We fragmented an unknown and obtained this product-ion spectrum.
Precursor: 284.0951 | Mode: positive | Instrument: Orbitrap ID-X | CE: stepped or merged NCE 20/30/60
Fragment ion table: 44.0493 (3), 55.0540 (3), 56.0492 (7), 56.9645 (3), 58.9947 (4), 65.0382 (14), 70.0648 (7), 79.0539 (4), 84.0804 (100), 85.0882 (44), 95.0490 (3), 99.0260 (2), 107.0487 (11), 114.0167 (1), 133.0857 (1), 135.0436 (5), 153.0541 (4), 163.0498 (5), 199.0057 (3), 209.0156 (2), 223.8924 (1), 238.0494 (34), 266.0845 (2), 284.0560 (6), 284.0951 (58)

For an [M+H]+ ion, the uncharged species has mass 284.0951 - 1.0073 = 283.0878 Da.
Formula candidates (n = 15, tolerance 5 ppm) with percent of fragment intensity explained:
C13H17NO4S 0.0 ppm, 83%
C11H11F2N5O2 -0.9 ppm, 81%
C7H18N5O3PS +3.6 ppm, 84%
Fragments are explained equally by C13H17NO4S and C7H18N5O3PS; identified formula C13H17NO4S (0.0 ppm, RDBE 6).
MS2 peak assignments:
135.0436 C8H7O2+, loss of C5H11NO2S
107.0487 C7H7O+, loss of C6H11NO3S
85.0882 C5H11N+, loss of C8H7O4S
84.0804 C5H10N+, loss of C8H8O4S; tetrahydropyridinium (piperidine type)
70.0648 C4H8N+, loss of C9H10O4S
65.0382 C5H5+, loss of C8H13NO4S
56.0492 C3H6N+, loss of C10H12O4S
Substructures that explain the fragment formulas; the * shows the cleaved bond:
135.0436 *c1cc(C(=O)O)ccc1C
85.0882 *N1CCCCC1
84.0804 *N1CCCCC1
Taken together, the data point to Cc1ccc(C(=O)O)cc1S(=O)(=O)N1CCCCC1 (C13H17NO4S).
